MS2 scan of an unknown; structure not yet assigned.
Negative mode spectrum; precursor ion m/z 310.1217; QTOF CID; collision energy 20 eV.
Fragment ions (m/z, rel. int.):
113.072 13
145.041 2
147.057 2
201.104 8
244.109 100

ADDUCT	[M+HCOO]-
NEUTRAL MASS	265.1227
PRECURSOR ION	C14H17FN3O4-
FORMULA	C13H16FN3O2
GROUPS	alcohol; nitrile; urea; benzene ring; aryl fluoride
SMILES	CCC(CO)NC(=O)NCc1cc(C#N)ccc1F
